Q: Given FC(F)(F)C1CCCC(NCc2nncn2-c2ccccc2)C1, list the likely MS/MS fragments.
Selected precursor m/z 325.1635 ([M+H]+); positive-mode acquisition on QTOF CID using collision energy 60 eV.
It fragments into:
big peaks (over 30%)	146.072 [C8H8N3+]
mid-size peaks (5 to 30%)	77.040 [C6H5+] 91.055 [C7H7+] 104.050 111.061 [C7H8F+] 119.061 131.067 [C7H9F2+]
small peaks (up to 5%)	109.046 [C7H6F+] 117.058 92.050
Collision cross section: 174.8
